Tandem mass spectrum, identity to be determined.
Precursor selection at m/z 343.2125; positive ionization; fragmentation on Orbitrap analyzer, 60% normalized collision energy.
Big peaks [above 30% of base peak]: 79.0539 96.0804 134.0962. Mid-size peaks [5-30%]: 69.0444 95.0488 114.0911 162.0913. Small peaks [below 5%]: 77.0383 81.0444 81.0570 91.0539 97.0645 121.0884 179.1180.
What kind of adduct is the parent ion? [M+H]+
Best-fit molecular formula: C19H26N4O2
Which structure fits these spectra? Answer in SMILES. Cc1cc(CCC(=O)NC2CC(Cn3cccn3)CC2O)cc(C)n1
